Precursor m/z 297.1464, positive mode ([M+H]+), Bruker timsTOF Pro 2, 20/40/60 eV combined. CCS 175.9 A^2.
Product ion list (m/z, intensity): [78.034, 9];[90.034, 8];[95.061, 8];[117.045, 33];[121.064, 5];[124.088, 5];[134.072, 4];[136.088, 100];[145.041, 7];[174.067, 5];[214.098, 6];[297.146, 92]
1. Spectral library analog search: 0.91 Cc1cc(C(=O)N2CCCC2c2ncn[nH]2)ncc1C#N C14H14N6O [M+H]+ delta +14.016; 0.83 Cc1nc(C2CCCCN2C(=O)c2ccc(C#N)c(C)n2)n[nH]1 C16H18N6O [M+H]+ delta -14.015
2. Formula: C15H16N6O
3. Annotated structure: Cc1nc(C2CCCN2C(=O)c2ccc(C#N)c(C)n2)n[nH]1
4. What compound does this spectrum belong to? 2-methyl-6-[(2S)-2-(5-methyl-1H-1,2,4-triazol-3-yl)pyrrolidine-1-carbonyl]pyridine-3-carbonitrile
